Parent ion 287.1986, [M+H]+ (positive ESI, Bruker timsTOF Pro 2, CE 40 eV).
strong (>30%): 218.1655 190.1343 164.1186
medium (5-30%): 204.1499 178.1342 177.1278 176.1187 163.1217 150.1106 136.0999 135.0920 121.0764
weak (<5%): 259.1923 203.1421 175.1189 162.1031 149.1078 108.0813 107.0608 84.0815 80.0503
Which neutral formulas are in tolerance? C14H26F4O (-2.3 ppm), C15H22N6 (+2.5 ppm), C14H27ClN4 (-3.8 ppm); 9 CHNOPSFCl formulas within 10 ppm
Chemical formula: C15H22N6
Interpreted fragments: 218.1655 C13H20N3+; 190.1343 C11H16N3+; 164.1186 C9H14N3+
Determine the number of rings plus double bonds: 8
In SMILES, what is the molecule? CCc1cc(N2CCCC(n3ccnn3)C2)nc(CC)n1
